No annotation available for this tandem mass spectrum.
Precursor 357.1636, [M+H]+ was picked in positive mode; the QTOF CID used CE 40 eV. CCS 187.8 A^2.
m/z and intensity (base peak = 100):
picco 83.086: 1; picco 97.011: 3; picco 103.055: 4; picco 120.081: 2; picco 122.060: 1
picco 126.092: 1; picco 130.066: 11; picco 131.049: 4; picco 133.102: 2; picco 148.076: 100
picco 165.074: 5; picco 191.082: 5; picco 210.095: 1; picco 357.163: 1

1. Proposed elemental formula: C20H24N2O2S
2. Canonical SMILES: O=C(NC1CCCc2[nH]c(=O)ccc21)C1(c2cccs2)CCCCC1
